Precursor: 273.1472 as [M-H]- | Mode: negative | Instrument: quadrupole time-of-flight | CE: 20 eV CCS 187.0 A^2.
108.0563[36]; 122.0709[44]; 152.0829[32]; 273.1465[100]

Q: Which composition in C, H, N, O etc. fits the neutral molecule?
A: C13H18N6O
Q: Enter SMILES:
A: Cc1nccc(NCC2CCOC2c2nnc(C)[nH]2)n1
Q: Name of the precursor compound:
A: 2-methyl-N-{[(2S,3S)-2-(5-methyl-4H-1,2,4-triazol-3-yl)oxolan-3-yl]methyl}pyrimidin-4-amine
